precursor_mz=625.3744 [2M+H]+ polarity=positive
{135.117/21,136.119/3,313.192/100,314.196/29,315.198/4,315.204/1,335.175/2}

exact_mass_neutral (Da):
312.1838
Deduce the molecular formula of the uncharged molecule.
C19H24N2O2
What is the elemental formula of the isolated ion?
C38H49N4O4+
Interpreted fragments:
313.192 C19H25N2O2+, 135.117 C10H15+
What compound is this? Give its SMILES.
CC(=O)Nc1cccc(C(=O)NC23CC4CC(CC(C4)C2)C3)c1
Assigned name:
N-(adamantan-1-yl)-3-acetamidobenzamide
Instrument:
Bruker timsTOF Pro 2
Energy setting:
40 eV
CCS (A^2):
257.7
